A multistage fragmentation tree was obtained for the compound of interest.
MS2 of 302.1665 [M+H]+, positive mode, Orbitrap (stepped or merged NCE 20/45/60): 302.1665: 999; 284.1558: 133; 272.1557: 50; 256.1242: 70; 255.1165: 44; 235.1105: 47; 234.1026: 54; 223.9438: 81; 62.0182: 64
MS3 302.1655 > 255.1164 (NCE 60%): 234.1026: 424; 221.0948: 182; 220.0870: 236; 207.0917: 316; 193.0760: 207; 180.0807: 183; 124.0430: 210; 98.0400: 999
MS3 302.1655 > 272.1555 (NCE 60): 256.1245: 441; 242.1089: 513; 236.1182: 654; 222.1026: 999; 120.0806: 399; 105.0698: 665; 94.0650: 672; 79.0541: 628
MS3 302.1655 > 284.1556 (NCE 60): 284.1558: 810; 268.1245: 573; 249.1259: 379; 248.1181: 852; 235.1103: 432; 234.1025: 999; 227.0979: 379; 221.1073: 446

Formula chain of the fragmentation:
C17H21FN3O+ -(C2H7O)-> C15H14FN3+
C17H21FN3O+ -(CH2O)-> C16H19FN3+
C17H21FN3O+ -(H2O)-> C17H19FN3+
Formula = C17H20FN3O
Smiles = Cc1ccc(C)c(Nc2ncnc(C3CCOCC3)c2F)c1
Name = N-(2,5-dimethylphenyl)-5-fluoro-6-(oxan-4-yl)pyrimidin-4-amine
